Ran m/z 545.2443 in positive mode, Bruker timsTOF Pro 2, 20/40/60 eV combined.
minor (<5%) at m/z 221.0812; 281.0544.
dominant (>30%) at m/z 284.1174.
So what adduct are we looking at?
[2M+Na]+
Identify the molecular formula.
C14H16FN3O
